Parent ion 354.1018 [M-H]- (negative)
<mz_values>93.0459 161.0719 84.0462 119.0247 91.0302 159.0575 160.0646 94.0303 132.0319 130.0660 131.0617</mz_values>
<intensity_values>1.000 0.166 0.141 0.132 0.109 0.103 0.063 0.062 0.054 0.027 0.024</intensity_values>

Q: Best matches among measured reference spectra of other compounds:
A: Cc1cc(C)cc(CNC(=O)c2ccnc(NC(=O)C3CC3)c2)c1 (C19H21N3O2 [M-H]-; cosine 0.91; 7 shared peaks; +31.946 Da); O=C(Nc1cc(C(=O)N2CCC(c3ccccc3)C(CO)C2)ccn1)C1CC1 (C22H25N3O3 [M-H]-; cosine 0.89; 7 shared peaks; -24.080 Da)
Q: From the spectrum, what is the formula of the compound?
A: C19H18ClN3O2
Q: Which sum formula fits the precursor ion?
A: C19H17ClN3O2-
Q: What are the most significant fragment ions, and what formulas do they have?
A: 161.0719 C9H9N2O-; 119.0247 C6H3N2O-; 93.0459 C5H5N2-; 91.0302 C5H3N2-; 84.0462 C4H6NO-
Q: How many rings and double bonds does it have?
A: 12
Q: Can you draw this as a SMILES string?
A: O=C(Nc1cc(C(=O)N2CCc3c(Cl)cccc3C2)ccn1)C1CC1
Q: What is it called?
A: N-[4-(5-chloro-1,2,3,4-tetrahydroisoquinoline-2-carbonyl)pyridin-2-yl]cyclopropanecarboxamide
Q: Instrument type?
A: Bruker timsTOF Pro 2
Q: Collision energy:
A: 60 eV
Q: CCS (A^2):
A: 186.4
